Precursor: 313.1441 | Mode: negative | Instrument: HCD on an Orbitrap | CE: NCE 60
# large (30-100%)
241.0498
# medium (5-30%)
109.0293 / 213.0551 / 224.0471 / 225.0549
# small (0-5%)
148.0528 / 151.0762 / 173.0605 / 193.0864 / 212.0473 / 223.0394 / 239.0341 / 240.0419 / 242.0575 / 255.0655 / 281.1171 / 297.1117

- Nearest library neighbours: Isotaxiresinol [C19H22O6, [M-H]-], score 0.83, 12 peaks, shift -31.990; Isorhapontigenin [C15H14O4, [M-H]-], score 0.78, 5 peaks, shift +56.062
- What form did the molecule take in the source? [M-H]-
- Neutral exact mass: 314.1518
- Proposed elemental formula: C19H22O4
- Biosynthetic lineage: Shikimates and Phenylpropanoids / Lignans
- Structural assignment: COc1cc2c(cc1O)C(c1ccc(O)c(O)c1)C(C)C(C)C2
- Exam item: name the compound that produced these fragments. (+)-(7'S,8S,8'S)-3',4,4'-trihydroxy-5-methoxy-2,7'-cyclolignan
- Known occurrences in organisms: Machilus robusta
